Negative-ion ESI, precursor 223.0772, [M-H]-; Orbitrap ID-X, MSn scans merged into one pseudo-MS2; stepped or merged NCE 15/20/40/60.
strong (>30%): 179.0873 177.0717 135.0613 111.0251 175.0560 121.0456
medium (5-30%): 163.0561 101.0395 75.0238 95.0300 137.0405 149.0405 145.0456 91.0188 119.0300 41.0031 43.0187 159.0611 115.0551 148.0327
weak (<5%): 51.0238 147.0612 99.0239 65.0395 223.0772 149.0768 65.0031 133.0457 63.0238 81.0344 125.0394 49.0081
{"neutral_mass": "224.0849", "candidate_formulas": "C10H15F3S (-0.8 ppm), C12H13FO3 (-1.8 ppm), C7H14ClFN4O (+2.1 ppm), C6H14FN4O2P (+2.8 ppm), C15H12O2 (+3.3 ppm); 8 CHNOPSFCl formulas within 5 ppm", "formula": "C12H13FO3", "fragments": "179.0873 C11H12FO-, 177.0717 C11H10FO-, 175.0560 C11H8FO-, 135.0613 C9H8F-, 121.0456 C8H6F-", "smiles": "O=C(O)C1(c2cccc(F)c2)CCOCC1"}
